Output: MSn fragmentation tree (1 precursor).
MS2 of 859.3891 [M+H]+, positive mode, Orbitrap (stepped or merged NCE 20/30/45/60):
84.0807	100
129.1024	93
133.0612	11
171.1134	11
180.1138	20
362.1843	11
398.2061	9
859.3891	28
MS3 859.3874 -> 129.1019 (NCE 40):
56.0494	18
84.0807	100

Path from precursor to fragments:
C33H55N12O15+ -(C27H42N10O14)-> C6H13N2O+
Q: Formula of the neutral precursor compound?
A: C33H54N12O15
Q: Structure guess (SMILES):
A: CC(NC(=O)C1CCC(=O)N1)C(=O)NC(CCCCN)C(=O)NC(CO)C(=O)NC(CCC(N)=O)C(=O)NCC(=O)NCC(=O)NC(CO)C(=O)NC(CC(N)=O)C(=O)O
Q: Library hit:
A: Nonathymulin
